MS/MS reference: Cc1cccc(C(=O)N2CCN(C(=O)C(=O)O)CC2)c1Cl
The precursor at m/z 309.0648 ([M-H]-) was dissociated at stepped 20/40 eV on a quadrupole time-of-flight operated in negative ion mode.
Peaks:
+++ (>30%) | 237.0797 [C12H14ClN2O-], 125.0150, 281.0686 [C13H14ClN2O3-], 209.0852 [C11H14ClN2-], 125.0182
++ (5-30%) | 145.0518, 157.0530, 166.0453
CCS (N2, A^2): 178.5
